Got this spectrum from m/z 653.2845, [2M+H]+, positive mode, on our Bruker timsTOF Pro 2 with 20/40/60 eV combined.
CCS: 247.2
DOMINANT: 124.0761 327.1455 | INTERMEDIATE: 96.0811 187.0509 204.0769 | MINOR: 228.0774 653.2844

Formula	C17H18N4O3
Fragments	327.1455 C17H19N4O3+; 124.0761 C7H10NO+; 96.0811 C6H10N+
Smiles	Cc1nnc(-c2cccc(C(=O)NC3CC(=O)N(C4CC4)C3)c2)o1
Name	N-(1-cyclopropyl-5-oxopyrrolidin-3-yl)-3-(5-methyl-1,3,4-oxadiazol-2-yl)benzamide
